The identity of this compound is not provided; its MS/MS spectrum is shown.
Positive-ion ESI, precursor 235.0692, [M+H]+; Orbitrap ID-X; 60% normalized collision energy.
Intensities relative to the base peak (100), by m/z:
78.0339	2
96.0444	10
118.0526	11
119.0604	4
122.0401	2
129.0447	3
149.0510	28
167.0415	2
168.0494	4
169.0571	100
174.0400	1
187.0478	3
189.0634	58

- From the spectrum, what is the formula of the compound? C9H9F3N2O2
- Predicted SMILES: O=C(O)C1CCCn2cc(C(F)(F)F)nc21
- Name: 2-(trifluoromethyl)-5H,6H,7H,8H-imidazo[1,2-a]pyridine-8-carboxylic acid
